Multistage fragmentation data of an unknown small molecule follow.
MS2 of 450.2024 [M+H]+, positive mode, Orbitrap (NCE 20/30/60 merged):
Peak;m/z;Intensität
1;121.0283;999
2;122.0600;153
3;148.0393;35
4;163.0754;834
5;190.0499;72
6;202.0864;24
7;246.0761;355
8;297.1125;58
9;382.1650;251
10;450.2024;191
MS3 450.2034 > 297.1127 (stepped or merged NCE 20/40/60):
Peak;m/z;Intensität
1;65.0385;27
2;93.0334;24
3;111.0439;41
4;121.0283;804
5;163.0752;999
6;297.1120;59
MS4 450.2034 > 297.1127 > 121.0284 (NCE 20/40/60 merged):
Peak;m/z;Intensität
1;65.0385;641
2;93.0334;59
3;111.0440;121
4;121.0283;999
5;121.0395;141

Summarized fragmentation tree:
C25H28N3O5+ -(C7H11N3O)-> C18H17O4+ -(C11H12O2)-> C7H5O2+
Q: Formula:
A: C25H27N3O5
Q: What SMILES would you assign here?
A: OC(=C1C(=O)C(=O)N(CCCn2ccnc2)C1c1ccc(C)o1)c1ccc(OCCC)cc1
